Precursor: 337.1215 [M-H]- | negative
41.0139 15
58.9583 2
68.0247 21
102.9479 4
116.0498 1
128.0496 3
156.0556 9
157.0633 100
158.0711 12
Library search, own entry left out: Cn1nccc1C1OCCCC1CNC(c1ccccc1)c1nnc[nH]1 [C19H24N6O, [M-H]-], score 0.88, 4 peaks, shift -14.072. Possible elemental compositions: C11H22F4N2O3S (+0.1 ppm), C13H20F2N2O6 (-0.5 ppm), C9H19FN8O3S (+0.9 ppm), C19H19ClN4 (-3.1 ppm); 34 CHNOPSFCl formulas within 5 ppm. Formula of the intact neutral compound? C19H19ClN4. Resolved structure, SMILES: Clc1cccc(C2(CNC(c3ccccc3)c3ncn[nH]3)CC2)c1. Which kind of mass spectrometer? Orbitrap ID-X. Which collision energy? 60% (normalized).
